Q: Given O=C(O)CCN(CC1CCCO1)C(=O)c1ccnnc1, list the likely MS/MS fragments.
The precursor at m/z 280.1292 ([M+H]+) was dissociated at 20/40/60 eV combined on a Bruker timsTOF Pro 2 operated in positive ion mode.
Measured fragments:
<peaks>
81.045=169 C4H5N2+
82.029=78 C4H4NO+
83.049=52 C5H7O+
96.082=67 C6H10N+
107.025=74 C5H3N2O+
107.060=77
109.040=269 C5H5N2O+
112.076=288 C6H10NO+
125.036=62
136.052=83 C6H6N3O+
172.097=331 C8H14NO3+
182.081=104 C9H12NO3+
196.072=164 C8H10N3O3+
200.092=77 C9H14NO4+
208.107=99
220.108=496 C11H14N3O2+
262.116=73
280.129=1000 C13H18N3O4+
</peaks>
